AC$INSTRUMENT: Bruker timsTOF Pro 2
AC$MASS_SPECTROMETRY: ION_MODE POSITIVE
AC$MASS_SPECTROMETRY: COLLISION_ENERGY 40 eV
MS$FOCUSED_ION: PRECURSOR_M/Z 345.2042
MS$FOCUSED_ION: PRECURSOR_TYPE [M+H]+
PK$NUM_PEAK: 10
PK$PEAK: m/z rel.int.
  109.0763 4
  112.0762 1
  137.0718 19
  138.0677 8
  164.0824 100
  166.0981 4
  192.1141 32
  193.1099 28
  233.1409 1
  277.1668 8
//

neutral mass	344.1961
formula	C17H24N6O2
smiles	CCOc1ccnc(N2CCN(C(=O)CCCn3cccn3)CC2)n1
